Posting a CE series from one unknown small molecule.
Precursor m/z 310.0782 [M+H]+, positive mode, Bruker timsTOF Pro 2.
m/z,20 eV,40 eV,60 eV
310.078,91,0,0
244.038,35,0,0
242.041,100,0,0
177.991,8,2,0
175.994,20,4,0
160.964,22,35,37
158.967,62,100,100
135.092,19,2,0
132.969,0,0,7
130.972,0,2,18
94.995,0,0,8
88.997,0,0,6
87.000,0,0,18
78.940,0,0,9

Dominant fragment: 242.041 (C11H13ClNOS+) at low energy, 158.967 (C6H4ClOS+) at high energy.
Formula	C14H16ClN3OS
Smiles	c1(Cl)c(C)csc1C(=O)NC1CC(Cn2cccn2)C1
